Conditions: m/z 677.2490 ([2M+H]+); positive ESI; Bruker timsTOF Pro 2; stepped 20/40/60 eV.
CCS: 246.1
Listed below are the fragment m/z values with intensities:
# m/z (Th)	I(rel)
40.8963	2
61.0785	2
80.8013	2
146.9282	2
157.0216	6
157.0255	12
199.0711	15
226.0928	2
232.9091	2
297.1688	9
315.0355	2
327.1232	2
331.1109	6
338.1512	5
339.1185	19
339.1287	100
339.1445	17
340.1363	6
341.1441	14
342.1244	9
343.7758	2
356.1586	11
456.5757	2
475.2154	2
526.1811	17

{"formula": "C15H19FN4O2S", "precursor_ion": "C30H39F2N8O4S2+", "fragments": "339.1287 C15H20FN4O2S+", "smiles": "Cc1cc(F)cc(S(=O)(=O)N2CCC(c3nncn3C)CC2)c1"}
